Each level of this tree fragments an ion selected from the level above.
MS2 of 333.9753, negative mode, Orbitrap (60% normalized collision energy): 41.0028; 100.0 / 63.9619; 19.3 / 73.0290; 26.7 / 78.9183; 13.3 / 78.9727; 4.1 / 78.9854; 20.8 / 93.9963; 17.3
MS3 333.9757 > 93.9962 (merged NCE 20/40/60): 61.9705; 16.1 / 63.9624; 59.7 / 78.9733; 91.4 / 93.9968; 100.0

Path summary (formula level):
C11H13BrNO4S- -(C10H9BrO2)-> CH4NO2S-
adduct: [M-H]-
formula: C11H14BrNO4S
smiles: c1(Br)ccc(C(CC(=O)OC)NS(C)(=O)=O)cc1
